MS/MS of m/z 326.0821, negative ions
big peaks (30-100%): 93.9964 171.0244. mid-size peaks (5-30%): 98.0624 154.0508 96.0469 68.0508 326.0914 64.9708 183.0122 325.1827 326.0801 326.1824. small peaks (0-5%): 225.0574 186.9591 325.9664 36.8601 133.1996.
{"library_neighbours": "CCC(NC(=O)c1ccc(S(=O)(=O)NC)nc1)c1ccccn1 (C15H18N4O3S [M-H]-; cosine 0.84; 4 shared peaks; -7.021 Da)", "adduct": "[M-H]-", "candidate_formulas": "C13H17N3O5S (+1.5 ppm), C11H19F2N3O2S2 (+2.1 ppm), C14H18NO6P (+6.7 ppm), C13H18ClN5OS (-8.2 ppm), C13H14FN3O6 (+8.3 ppm); 66 CHNOPSFCl formulas within 10 ppm", "formula": "C13H17N3O5S", "precursor_ion": "C13H16N3O5S-", "fragments": "171.0244 C6H7N2O2S-; 98.0624 C5H8NO-; 93.9964 CH4NO2S-", "name": "N-(4,4-dimethyl-2-oxooxolan-3-yl)-6-(methylsulfamoyl)pyridine-3-carboxamide", "smiles": "CNS(=O)(=O)c1ccc(C(=O)NC2C(=O)OCC2(C)C)cn1", "instrument": "Bruker timsTOF Pro 2", "collision_energy": "40 eV", "ccs": "184.2"}
